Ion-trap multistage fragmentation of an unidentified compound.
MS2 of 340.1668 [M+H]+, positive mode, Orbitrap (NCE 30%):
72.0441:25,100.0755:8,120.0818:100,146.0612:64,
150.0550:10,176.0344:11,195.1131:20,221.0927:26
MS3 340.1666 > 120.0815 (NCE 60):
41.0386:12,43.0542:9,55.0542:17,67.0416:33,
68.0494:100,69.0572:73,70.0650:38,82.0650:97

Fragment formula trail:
C16H23FN3O4+ -(C11H12N2O3)-> C5H11FNO+
Anyone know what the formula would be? C16H22FN3O4
2D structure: COc1cc(C(=O)N(C)C)ccc1NC(=O)N1CCC(F)(CO)C1
